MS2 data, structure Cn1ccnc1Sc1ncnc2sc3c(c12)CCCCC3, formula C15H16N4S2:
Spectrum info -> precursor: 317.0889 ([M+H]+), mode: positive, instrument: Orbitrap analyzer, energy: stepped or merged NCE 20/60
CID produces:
intense [above 30% of base peak] at m/z 115.0323 [C4H7N2S+], 317.0887 [C15H17N4S2+].
moderate [5-30%] at m/z 108.0555, 203.0638 [C11H11N2S+].
faint [below 5%] at m/z 161.0167 [C8H5N2S+], 176.0529, 186.0371 [C11H8NS+], 210.0407.
